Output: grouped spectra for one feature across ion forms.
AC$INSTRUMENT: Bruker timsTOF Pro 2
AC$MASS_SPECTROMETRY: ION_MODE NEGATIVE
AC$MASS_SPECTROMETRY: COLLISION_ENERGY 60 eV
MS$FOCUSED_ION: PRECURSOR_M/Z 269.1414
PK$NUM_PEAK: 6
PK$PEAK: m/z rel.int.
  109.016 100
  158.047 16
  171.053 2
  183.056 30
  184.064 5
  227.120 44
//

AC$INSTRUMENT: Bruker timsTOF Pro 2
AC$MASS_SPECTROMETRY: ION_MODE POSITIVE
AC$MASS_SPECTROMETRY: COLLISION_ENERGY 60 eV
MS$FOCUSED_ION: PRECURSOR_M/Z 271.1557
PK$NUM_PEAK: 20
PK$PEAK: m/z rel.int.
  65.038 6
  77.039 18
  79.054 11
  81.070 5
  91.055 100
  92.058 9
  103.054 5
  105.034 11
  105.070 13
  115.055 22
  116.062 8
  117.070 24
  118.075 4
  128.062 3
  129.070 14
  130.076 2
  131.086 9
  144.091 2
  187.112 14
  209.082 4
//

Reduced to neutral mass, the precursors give 270.1487 from 269.1414 as [M-H]-, 270.1484 from 271.1557 as [M+H]+.
FORMULA: C15H18N4O
FRAGMENTS: from the [M+H]+ precursor, 129.070 C10H9+; 117.070 C9H9+; 115.055 C9H7+; 91.055 C7H7+; 77.039 C6H5+
SMILES: O=C(Nc1nnc[nH]1)c1ccc(C2CCCCC2)cc1
